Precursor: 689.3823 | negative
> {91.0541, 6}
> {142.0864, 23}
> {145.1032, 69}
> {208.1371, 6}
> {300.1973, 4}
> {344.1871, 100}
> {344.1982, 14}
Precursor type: [2M-H]-
Composition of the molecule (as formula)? C20H27NO4
Assign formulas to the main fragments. 344.1871 C20H26NO4-; 300.1973 C19H26NO2-; 208.1371 C12H18NO2-; 145.1032 C11H13-; 142.0864 C7H12NO2-; 91.0541 C7H7-
functional_groups: carboxylic acid; amide; benzene ring; piperidine
Can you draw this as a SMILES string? CC1(C(=O)N2CCC(Cc3ccccc3C(=O)O)CC2)CCCOC1
Instrument: Bruker timsTOF Pro 2
Collision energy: 60 eV
Collision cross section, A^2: 263.3
